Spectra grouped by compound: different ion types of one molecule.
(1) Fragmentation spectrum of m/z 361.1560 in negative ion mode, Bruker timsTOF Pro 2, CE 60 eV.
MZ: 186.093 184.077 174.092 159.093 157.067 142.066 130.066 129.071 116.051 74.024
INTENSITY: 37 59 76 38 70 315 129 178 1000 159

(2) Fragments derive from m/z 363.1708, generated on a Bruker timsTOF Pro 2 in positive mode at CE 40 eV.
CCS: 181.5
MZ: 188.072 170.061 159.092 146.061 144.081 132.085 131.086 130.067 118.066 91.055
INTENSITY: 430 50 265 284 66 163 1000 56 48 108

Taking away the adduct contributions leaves 362.1633 from 361.1560 as [M-H]-, 362.1635 from 363.1708 as [M+H]+.
Predicted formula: C22H22N2O3. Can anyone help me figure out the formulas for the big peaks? from the [M+H]+ precursor, 188.072 C11H10NO2+, 159.092 C10H11N2+, 146.061 C9H8NO+, 131.086 C10H11+, 91.055 C7H7+. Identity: 3-(1H-indol-3-yl)-2-[(1,2,3,4-tetrahydronaphthalen-2-yl)formamido]propanoic acid. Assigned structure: O=C(NC(Cc1c[nH]c2ccccc12)C(=O)O)C1CCc2ccccc2C1.
